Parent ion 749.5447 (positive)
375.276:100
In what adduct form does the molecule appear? [2M+H]+
Q: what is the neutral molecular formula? C21H34N4O2
Which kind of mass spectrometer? Bruker timsTOF Pro 2
Energy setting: 20 eV
Collision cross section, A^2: 283.0
